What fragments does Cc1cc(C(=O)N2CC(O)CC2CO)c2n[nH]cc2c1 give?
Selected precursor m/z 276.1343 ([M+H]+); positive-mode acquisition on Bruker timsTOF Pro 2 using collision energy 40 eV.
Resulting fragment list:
msms = [
    (77.039, 5, "C6H5+"),
    (100.076, 3, "C5H10NO+"),
    (104.050, 27),
    (131.061, 27, "C8H7N2+"),
    (159.056, 100, "C9H7N2O+")
]
